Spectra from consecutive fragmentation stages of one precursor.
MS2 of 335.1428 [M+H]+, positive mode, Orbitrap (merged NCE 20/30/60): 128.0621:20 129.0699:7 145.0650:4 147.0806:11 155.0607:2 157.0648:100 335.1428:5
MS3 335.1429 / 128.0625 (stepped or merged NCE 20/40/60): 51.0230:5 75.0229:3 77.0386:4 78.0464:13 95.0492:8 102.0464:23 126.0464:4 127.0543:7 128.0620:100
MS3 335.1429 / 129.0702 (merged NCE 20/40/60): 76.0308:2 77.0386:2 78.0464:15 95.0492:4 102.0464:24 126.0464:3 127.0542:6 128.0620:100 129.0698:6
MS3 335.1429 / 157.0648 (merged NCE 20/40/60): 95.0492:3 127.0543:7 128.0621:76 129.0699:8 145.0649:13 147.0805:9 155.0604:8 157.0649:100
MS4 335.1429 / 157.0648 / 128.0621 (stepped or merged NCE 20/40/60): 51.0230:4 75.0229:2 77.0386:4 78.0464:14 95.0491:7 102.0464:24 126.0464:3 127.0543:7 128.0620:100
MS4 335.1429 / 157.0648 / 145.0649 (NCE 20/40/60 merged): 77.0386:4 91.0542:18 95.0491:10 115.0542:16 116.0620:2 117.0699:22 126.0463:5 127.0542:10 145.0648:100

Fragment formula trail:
C17H23N2O3S+, minus C7H15N2O3S gives C10H8+
C17H23N2O3S+, minus C7H14N2O3S gives C10H9+
C17H23N2O3S+, minus C6H14N2O2S gives C11H9O+, minus CHO gives C10H8+
C17H23N2O3S+, minus C6H14N2O2S gives C11H9O+, minus C gives C10H9O+
What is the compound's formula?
C17H22N2O3S
Propose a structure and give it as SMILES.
CNS(=O)(=O)C1CCN(C(=O)c2ccc3c(c2)CCC=C3)CC1
